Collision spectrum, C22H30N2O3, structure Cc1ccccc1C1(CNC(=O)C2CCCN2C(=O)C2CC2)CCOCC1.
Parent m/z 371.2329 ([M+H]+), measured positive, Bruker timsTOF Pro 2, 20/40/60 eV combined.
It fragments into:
371.233	248	C22H31N2O3+
303.206	34	C18H27N2O2+
166.087	851	C9H12NO2+
143.085	20	C11H11+
138.092	999	C8H12NO+
105.070	22	C8H9+
70.065	759	C4H8N+
69.034	77	C4H5O+
